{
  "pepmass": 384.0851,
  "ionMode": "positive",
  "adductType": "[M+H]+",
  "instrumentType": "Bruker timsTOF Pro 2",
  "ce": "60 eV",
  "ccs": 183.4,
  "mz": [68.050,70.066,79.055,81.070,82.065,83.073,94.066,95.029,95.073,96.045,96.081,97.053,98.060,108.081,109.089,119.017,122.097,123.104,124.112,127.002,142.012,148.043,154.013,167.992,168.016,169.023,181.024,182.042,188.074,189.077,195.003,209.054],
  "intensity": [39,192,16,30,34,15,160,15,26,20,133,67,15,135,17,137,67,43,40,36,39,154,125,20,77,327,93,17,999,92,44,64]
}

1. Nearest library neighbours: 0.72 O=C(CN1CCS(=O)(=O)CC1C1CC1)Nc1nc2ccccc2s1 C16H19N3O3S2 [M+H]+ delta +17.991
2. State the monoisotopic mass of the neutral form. 383.0774
3. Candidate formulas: C15H18Cl2F3N3O (-0.2 ppm), C16H18FN3O3S2 (+1.2 ppm), C21H12F3NO3 (+2.3 ppm), C14H15FN5O5P (-4.3 ppm), C14H9F4N7O2 (+6.4 ppm); 158 CHNOPSFCl formulas within 10 ppm
4. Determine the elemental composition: C16H18FN3O3S2
5. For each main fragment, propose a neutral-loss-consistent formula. 188.074 C8H14NO2S+; 169.023 C7H6FN2S+; 70.066 C4H8N+
6. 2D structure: O=C(CN(C1CC1)C1CCS(=O)(=O)C1)Nc1nc2ccc(F)cc2s1
